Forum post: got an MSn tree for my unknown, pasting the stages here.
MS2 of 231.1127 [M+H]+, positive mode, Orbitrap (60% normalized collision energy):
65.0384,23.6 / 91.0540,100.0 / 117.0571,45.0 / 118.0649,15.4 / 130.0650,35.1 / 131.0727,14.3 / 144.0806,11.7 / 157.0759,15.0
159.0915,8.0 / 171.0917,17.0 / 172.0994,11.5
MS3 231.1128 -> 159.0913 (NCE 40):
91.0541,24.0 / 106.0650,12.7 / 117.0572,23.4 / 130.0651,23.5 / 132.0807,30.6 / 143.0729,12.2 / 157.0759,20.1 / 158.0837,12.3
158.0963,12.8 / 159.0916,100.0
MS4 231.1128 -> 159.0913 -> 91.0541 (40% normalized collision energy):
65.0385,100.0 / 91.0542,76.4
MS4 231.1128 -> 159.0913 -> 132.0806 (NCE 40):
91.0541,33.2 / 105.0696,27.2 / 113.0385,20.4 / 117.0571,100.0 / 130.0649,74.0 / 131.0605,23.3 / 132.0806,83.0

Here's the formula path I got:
C13H15N2O2+ -(C3H4O2)-> C10H11N2+ -(C3H4N2)-> C7H7+
C13H15N2O2+ -(C3H4O2)-> C10H11N2+ -(CHN)-> C9H10N+
Top-ranked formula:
C13H14N2O2
Putative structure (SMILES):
c1ccc(C)c(-n2ncc(C(=O)O)c2CC)c1
What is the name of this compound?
5-ethyl-1-(2-methylphenyl)-1H-pyrazole-4-carboxylic acid
